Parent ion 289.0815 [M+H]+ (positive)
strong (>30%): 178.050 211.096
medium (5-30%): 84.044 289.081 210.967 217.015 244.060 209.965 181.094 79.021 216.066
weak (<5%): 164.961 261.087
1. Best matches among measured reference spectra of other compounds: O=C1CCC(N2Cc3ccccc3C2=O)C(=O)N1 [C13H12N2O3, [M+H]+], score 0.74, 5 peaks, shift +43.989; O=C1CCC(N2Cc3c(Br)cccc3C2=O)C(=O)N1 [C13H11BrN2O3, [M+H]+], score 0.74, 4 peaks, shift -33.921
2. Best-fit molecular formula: C14H12N2O5
3. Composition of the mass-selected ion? C14H13N2O5+
4. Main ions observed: 244.060 C13H10NO4+, 216.066 C12H10NO3+, 178.050 C9H8NO3+, 84.044 C4H6NO+
5. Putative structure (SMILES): c12ccc(C(=O)O)cc1C(=O)N(C1CCC(=O)NC1=O)C2
6. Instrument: Orbitrap ID-X
7. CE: 15% (normalized)
